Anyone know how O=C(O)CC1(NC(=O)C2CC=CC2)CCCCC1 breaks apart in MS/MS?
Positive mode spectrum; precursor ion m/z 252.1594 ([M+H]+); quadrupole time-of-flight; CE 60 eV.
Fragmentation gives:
m/z|INTENSITY|Ion
65.0386|14|C5H5+
67.0546|64|C5H7+
69.0687|6|
77.0376|35|
79.0542|74|C6H7+
81.0333|3|C5H5O+
81.0696|100|C6H9+
94.0663|4|C6H8N+
95.0491|10|C6H7O+
95.0875|15|C7H11+
98.0965|41|C6H12N+
99.0799|13|
105.0717|7|C8H9+
112.0752|6|
123.0828|4|C8H11O+
152.0636|3|
181.0769|3|C9H11NO3+
